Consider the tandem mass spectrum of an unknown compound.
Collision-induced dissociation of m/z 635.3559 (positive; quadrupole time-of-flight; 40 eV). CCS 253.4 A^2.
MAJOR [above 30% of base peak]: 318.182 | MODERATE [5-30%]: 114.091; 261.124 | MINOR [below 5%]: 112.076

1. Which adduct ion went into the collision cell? [2M+H]+
2. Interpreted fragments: 318.182 C17H24N3O3+; 261.124 C14H17N2O3+; 114.091 C6H12NO+
3. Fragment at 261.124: C14H17N2O3+
4. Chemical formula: C17H23N3O3
5. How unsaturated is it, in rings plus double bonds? 8
6. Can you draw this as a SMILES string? C1C(C)OCCN1CC(=O)Nc1cccc(C(=O)NC2CC2)c1
7. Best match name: N-cyclopropyl-3-[2-(2-methylmorpholin-4-yl)acetamido]benzamide
